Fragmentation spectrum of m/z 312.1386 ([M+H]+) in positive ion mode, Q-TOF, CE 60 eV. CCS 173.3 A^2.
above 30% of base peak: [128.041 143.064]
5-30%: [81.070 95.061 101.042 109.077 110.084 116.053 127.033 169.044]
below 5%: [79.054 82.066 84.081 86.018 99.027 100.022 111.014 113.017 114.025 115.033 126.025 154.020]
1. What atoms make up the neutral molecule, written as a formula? C14H21N3O3S
2. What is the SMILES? CCc1nc(NC(=O)NC2CCC(C(=O)O)CC2)sc1C
